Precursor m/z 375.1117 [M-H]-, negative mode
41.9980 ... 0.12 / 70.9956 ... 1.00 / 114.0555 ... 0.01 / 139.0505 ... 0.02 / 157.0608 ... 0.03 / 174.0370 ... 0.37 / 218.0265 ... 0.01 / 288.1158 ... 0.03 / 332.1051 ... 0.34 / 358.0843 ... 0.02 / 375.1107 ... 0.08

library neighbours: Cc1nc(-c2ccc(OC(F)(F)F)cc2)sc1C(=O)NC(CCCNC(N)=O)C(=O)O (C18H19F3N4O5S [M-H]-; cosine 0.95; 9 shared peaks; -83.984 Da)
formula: C17H20N4O4S
fragments: 332.1051 C16H18N3O3S-; 288.1158 C15H18N3OS-; 174.0370 C10H8NS-; 157.0608 C6H9N2O3-; 41.9980 CNO-
neutral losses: CHNO (isocyanic acid) to 332.1051
diagnostic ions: 41.9980 = cyanate
rdbe: 10
name: EiM08-03954
smiles: Cc1nc(-c2ccccc2)sc1C(=O)NC(CCCNC(N)=O)C(=O)O
instrument: Orbitrap ID-X, MSn scans merged into one pseudo-MS2
collision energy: stepped or merged NCE 20/30/40/60
